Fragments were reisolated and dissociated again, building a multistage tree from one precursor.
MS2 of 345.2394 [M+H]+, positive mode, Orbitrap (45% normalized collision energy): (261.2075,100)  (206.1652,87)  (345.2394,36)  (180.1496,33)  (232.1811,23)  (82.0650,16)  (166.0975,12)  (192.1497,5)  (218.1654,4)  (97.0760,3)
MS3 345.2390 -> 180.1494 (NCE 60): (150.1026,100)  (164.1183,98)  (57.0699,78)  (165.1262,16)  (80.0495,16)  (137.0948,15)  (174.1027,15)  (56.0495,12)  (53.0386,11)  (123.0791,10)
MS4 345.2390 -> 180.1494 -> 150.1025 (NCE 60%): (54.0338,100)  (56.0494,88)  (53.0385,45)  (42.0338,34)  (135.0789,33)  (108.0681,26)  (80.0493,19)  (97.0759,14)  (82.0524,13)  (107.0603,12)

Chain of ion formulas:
C18H29N6O+ -(C8H11N3O)-> C10H18N3+ -(C2H6)-> C8H12N3+
{"formula": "C18H28N6O", "smiles": "CCc1cc(N2CCN(Cc3nnc(C)o3)CC2)nc(C(C)(C)C)n1", "name": "2-tert-butyl-4-ethyl-6-{4-[(5-methyl-1,3,4-oxadiazol-2-yl)methyl]piperazin-1-yl}pyrimidine"}
